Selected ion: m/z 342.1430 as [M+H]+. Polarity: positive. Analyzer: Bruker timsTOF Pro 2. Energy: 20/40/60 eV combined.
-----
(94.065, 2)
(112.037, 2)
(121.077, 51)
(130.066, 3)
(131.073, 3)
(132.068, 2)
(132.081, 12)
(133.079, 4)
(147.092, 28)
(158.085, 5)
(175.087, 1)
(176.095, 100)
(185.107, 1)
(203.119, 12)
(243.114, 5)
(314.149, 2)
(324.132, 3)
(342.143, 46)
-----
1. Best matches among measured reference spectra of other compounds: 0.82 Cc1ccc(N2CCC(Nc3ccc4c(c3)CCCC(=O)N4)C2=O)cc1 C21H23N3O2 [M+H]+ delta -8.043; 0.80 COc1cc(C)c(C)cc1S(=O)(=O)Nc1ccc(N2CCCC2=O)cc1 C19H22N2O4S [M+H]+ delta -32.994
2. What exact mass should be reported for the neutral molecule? 341.1351
3. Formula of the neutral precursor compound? C16H18F3N3O2
4. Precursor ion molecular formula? C16H19F3N3O2+
5. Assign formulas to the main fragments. 243.114 C14H15N2O2+, 147.092 C9H11N2+, 121.077 C7H9N2+
6. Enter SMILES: O=C1CCCc2cc(NC3CCN(CC(F)(F)F)C3=O)ccc2N1
